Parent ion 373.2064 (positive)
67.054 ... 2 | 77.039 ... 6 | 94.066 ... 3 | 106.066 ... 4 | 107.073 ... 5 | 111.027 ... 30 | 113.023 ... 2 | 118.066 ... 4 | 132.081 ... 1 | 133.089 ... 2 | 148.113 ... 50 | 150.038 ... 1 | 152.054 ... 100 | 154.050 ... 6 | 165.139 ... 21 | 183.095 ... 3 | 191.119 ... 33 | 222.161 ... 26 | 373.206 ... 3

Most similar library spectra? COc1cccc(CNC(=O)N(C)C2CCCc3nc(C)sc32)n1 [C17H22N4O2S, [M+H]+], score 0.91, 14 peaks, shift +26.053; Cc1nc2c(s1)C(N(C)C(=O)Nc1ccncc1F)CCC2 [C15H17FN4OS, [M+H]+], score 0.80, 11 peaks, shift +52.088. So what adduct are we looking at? [M+H]+. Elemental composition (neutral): C20H28N4OS. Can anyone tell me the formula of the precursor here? C20H29N4OS+. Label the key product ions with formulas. 222.161 C12H20N3O+; 191.119 C11H15N2O+; 165.139 C10H17N2+; 152.054 C8H10NS+; 148.113 C10H14N+; 111.027 C6H7S+; 107.073 C7H9N+; 77.039 C6H5+. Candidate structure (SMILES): Cc1nc2c(s1)C(N(C)C(=O)NC(c1ncccc1C)C(C)C)CCC2. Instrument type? Bruker timsTOF Pro 2. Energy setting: stepped 20/40/60 eV. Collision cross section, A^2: 191.0.
